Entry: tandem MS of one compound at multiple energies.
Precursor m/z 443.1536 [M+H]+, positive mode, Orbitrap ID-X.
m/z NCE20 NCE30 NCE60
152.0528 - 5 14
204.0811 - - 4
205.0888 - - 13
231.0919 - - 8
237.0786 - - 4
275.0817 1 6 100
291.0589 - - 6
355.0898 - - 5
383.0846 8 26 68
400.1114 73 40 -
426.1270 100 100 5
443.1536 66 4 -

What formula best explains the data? C25H22N4O2S
Structure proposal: CN1CCc2c(sc(NC(=O)c3cc(-c4ccccc4)nc4ccccc34)c2C(N)=O)C1
